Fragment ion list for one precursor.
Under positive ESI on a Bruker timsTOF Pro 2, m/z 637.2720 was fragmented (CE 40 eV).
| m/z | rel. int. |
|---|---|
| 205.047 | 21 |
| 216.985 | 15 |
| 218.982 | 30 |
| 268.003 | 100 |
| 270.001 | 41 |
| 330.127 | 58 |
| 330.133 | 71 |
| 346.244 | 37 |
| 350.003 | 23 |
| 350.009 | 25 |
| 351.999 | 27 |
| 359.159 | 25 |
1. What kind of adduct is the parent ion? [2M+Na]+
2. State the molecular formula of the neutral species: C16H21NO5
3. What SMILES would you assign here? COc1ccc(C(=O)NC2(C(=O)O)CCCCC2)c(OC)c1
4. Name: 1-(2,4-dimethoxybenzamido)cyclohexane-1-carboxylic acid
